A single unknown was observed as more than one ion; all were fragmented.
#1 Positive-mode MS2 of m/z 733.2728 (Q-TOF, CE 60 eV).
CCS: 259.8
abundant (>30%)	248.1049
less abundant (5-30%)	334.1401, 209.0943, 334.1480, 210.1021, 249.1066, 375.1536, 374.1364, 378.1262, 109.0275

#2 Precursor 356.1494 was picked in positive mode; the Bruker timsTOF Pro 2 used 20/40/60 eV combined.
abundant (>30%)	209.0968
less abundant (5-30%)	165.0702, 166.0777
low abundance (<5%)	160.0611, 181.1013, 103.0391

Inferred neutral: 355.1418 from 733.2728 as [2M+Na]+, 355.1421 from 356.1494 as [M+H]+
Formula	C20H21NO5
Fragments	from the [2M+Na]+ precursor, 334.1401 C19H21NNaO3+, 248.1049 C15H15NNaO+
Smiles	COC(C)(C(=O)O)C(=O)NCc1ccc(-c2ccc3c(c2)CCO3)cc1
